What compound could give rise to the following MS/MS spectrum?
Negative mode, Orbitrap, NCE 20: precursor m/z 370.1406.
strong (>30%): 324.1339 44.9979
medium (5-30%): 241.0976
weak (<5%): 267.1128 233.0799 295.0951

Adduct [M+HCOO]- -> M = 370.1406 - 44.9982 = 325.1424 Da
5 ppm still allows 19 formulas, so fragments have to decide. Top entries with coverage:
C18H19N3O3 -0.8 ppm, 100%
C10H23N5O5S +1.3 ppm, 100%
C12H20N7O2P +2.4 ppm, 100%
Tie-break: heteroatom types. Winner C18H19N3O3 (-0.8 ppm, RDBE 11); runner-up C10H23N5O5S needs more element kinds.
Identify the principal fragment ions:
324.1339 C18H18N3O3-, loss of formic acid from the adduct (CH2O2)
267.1128 C16H15N2O2-, loss of C3H5NO3
241.0976 C14H13N2O2-, loss of C5H7NO3
Assigned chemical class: Pyridinecarboxylic acids and derivatives
Solution: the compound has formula C18H19N3O3 and SMILES CNC(=O)c1cc(C(=O)NC2CC2)cn(Cc2ccccc2)c1=O.
